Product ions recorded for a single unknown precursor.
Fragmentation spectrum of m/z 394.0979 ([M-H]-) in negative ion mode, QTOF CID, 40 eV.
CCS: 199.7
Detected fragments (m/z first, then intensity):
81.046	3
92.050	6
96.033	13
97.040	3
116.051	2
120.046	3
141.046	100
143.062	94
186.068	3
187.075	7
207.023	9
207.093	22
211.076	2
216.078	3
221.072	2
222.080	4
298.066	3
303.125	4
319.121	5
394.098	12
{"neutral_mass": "395.1052", "formula": "C19H17N5O3S", "smiles": "Cc1cc(Oc2ccc(NS(=O)(=O)c3cnn(-c4ccccc4)c3)cc2)n[nH]1"}
